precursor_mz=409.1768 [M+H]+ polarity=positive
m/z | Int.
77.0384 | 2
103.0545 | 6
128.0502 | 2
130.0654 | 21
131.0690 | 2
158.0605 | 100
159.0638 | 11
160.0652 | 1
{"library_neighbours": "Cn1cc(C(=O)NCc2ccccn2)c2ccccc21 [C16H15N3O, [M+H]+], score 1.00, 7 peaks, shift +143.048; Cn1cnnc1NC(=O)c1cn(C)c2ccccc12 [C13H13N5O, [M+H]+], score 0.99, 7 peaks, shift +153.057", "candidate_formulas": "C11H27F2N6O6P (-0.6 ppm), C24H20N6O (-0.8 ppm), C23H24N2O5 (+2.5 ppm), C20H28N2O5S (-5.8 ppm), C19H20N8O3 (+9.0 ppm); 149 CHNOPSFCl formulas within 10 ppm", "formula": "C23H24N2O5", "fragments": "158.0605 C10H8NO+, 130.0654 C9H8N+, 103.0545 C8H7+", "rdbe": "13", "groups": "carboxylic acid, amide, methoxy, benzene ring, indole", "smiles": "COc1cc2c(cc1OC)C(CC(=O)O)N(C(=O)c1cn(C)c3ccccc13)CC2", "instrument": "Bruker timsTOF Pro 2", "collision_energy": "60 eV", "ccs": "202.1"}
